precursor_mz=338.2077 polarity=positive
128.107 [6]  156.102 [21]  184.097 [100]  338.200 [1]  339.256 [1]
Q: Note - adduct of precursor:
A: [M+H]+
Q: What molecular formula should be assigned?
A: C17H27N3O4
Q: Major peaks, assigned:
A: 184.097 C9H14NO3+; 156.102 C8H14NO2+; 128.107 C7H14NO+
Q: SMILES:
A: COC1CCCCN(CC(=O)N2CCC3(CC2)CNC(=O)C3)C1=O
Q: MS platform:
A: Bruker timsTOF Pro 2
Q: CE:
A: 20 eV
Q: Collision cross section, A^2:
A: 180.1
